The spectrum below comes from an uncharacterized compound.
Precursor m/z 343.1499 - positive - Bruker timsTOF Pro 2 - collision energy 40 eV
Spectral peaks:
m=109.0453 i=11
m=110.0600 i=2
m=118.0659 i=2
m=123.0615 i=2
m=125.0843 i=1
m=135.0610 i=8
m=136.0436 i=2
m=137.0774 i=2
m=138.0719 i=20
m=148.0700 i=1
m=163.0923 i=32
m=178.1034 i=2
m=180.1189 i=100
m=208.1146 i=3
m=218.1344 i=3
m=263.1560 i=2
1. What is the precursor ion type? [M+H]+
2. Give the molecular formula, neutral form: C16H23FN2O3S
3. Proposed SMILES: CC1CC(c2ccc(F)cc2)CN1C(=O)C(N)CCS(C)(=O)=O
